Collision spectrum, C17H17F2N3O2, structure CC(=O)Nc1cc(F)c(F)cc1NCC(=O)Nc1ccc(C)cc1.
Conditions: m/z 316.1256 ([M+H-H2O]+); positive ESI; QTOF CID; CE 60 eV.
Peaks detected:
+++ (above 30% of base peak): 77.039 [C6H5+]; 91.054 [C7H7+]; 93.070 [C7H9+]; 120.081 [C8H10N+]; 128.031 [C6H4F2N+]; 167.042 [C8H5F2N2+]; 169.057 [C8H7F2N2+]
++ (5-30%): 79.054 [C6H7+]; 101.020; 103.055; 104.050 [C7H6N+]; 105.057 [C7H7N+]; 105.070; 133.052 [C8H7NO+]; 140.031 [C7H4F2N+]; 181.058 [C9H7F2N2+]
CCS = 172.8
